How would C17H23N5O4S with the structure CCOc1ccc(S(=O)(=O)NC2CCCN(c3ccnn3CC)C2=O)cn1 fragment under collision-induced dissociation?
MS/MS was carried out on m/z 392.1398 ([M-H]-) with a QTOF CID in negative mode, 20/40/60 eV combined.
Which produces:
m/z 392.1402, int 100 C17H22N5O4S- / 364.1465, int 14 C16H22N5O3S- / 201.0344, int 33 / 186.0234, int 47 C7H8NO3S- / 173.0025, int 11 C5H5N2O3S- / 171.9948, int 4 / 156.9833, int 2 / 122.0614, int 39 C7H8NO- / 108.0329, int 3 / 94.0300, int 3 C5H4NO- / 93.0214, int 3 / 82.0413, int 6 C3H4N3- / 76.0192, int 5 C5H2N-.
Ion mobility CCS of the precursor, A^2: 192.9
